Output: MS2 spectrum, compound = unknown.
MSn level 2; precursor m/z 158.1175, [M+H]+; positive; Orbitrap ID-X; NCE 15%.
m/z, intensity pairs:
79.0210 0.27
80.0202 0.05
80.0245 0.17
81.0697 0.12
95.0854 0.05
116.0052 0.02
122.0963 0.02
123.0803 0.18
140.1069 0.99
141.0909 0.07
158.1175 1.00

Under [M+H]+, neutral M equals 158.1175 - 1.0073 = 157.1102 Da.
There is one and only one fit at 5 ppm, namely C8H15NO2 (error -0.4 ppm, RDBE 2).
With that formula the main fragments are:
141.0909 C8H13O2+, loss of ammonia (H3N)
140.1069 C8H14NO+, loss of water (H2O)
123.0803 C8H11O+, loss of H5NO
95.0854 C7H11+, loss of CH5NO2
81.0697 C6H9+, loss of C2H7NO2
Compound: Gababutin. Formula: C8H15NO2. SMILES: C1CCC(CN)(CC(=O)O)C1.
